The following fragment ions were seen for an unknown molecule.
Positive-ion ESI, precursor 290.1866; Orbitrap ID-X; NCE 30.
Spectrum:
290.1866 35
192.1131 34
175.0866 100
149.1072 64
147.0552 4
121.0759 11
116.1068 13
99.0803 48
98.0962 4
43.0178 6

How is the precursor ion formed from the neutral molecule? [M+H]+. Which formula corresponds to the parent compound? C16H23N3O2. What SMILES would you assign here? CC1OCCC1(C)NC(=O)Nc1ccc(C2CCC2)cn1. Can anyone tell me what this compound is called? 1-(5-cyclobutylpyridin-2-yl)-3-(2,3-dimethyloxolan-3-yl)urea.
